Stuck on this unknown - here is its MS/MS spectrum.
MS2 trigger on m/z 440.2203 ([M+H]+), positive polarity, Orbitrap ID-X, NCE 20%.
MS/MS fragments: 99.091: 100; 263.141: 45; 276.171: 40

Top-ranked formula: C22H26FN7O2. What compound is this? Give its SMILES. COc1ccc(CCNC(=O)N2CCN(Cc3nnnn3-c3cccc(F)c3)CC2)cc1.
